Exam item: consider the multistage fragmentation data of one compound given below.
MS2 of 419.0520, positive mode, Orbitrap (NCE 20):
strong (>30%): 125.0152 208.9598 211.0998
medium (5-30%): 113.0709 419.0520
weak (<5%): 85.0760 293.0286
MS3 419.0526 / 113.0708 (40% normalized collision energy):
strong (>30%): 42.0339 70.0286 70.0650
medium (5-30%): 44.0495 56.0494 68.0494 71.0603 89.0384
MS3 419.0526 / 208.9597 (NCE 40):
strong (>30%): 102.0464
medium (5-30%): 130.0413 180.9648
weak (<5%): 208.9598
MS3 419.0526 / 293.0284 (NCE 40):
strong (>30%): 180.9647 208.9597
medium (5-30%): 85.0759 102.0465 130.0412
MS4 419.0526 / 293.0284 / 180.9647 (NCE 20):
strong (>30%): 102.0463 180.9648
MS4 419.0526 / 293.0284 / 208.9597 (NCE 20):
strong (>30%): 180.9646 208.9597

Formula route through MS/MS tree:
C20H21BrClN2O+, minus C15H12BrCl gives C5H9N2O+
C20H21BrClN2O+, minus C11H15ClN2 gives C9H6BrO+
C20H21BrClN2O+, minus C7H7Cl gives C13H14BrN2O+, minus C5H8N2O gives C8H6Br+
C20H21BrClN2O+, minus C7H7Cl gives C13H14BrN2O+, minus C4H8N2 gives C9H6BrO+
Adduct: [M+H]+
Formula: C20H20BrClN2O
Smiles: O=C(C=Cc1ccc(Br)cc1)N1CCN(Cc2ccc(Cl)cc2)CC1
